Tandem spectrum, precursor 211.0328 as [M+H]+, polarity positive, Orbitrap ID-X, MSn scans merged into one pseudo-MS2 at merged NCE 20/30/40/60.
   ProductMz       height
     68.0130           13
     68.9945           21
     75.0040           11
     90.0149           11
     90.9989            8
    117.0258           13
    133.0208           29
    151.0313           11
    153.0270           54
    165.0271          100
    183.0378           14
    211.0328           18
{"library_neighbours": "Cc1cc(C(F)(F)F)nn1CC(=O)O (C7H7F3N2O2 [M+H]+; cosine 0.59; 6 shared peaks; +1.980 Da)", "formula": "C6H5F3N2O3", "precursor_ion": "C6H6F3N2O3+", "neutral_losses": "CH2O2 (formic acid (or H2O + CO)) to 165.0271", "groups": "carboxylic acid, lactam, trifluoromethyl", "smiles": "FC(F)(F)C1=NN(CC(=O)O)C(=O)C1"}
